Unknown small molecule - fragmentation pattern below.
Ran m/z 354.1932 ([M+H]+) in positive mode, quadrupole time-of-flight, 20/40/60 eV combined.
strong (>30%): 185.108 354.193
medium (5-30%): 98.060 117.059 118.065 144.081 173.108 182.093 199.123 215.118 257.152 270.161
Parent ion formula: C19H24N5O2+. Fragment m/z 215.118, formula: C13H15N2O+. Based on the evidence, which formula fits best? C19H23N5O2. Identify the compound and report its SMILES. Cc1noc(CN2CCOCC2c2c(C)nn(-c3ccccc3)c2C)n1.
